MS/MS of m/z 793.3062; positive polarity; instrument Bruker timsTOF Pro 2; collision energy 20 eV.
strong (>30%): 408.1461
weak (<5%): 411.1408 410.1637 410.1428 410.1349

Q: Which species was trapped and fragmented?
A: [2M+Na]+
Q: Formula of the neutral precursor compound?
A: C19H23N5O2S
